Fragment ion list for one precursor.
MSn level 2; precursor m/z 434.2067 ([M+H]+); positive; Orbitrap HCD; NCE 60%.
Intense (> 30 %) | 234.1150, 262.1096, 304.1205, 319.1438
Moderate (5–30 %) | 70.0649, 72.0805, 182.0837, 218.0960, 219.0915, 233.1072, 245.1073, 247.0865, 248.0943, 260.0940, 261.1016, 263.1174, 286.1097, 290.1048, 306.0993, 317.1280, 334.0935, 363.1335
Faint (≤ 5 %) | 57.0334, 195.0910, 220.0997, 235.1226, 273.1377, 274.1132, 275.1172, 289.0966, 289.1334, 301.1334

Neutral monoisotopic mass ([M+H]+): 434.2067 - 1.0073 = 433.1994 Da
Tolerance 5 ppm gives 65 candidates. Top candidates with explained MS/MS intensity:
C19H28N7O3P +0.7 ppm, 86%
C17H28F5N3O4 -1.3 ppm, 73%
C25H27N3O4 -1.7 ppm, 99%
C18H24FN9O3 +1.9 ppm, 85%
C18H32F4NO4P -2.5 ppm, 81%
Best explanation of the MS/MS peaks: C25H27N3O4 (-1.7 ppm, RDBE 14).
Interpretation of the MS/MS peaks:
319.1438 C20H19N2O2+, loss of C5H9NO2
304.1205 C19H16N2O2+, loss of C6H12NO2
290.1048 C18H14N2O2+, loss of C7H14NO2
262.1096 C17H14N2O+, loss of C8H14NO3
234.1150 C16H14N2+, loss of C9H14NO4
Assigned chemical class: Camptothecins
The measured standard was Belotecan (C25H27N3O4), SMILES CCC1(O)C(=O)OCc2c1cc1n(c2=O)Cc2c-1nc1ccccc1c2CCNC(C)C.
